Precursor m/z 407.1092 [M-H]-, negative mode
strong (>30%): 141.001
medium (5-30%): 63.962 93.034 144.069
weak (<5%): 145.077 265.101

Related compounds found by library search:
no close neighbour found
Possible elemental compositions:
C12H18F6N6OS (-0.5 ppm), C16H23Cl2F5N2 (+1.5 ppm), C19H24N2O4S2 (-3.1 ppm), C15H21FN2O10 (-3.8 ppm), C9H20ClF3N10OS (-4.4 ppm); 103 CHNOPSFCl formulas within 5 ppm
What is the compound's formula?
C19H24N2O4S2
Which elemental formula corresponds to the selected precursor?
C19H23N2O4S2-
Please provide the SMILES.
CC(C)CS(=O)(=O)Nc1ccc2c(c1)CCCN2S(=O)(=O)c1ccccc1
Instrument:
Orbitrap ID-X
CE:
NCE 60%
